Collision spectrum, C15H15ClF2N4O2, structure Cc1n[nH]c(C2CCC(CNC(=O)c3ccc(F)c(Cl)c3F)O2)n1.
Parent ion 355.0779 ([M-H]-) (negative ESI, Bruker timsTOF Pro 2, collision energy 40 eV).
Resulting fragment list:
strong (>30%): 122.072 146.982
medium (5-30%): 110.036 148.021 211.992
weak (<5%): 84.009 108.056 120.027 121.065 163.097 183.997 207.089
CCS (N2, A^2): 186.3
